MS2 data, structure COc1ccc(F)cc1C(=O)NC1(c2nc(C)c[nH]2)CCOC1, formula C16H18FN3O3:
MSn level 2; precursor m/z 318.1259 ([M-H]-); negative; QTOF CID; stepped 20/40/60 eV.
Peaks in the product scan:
DOMINANT (30-100%): 149.072	168.047 | INTERMEDIATE (5-30%): 121.077	318.126 | MINOR (0-5%): 95.030	283.131
Ion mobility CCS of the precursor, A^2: 176.2
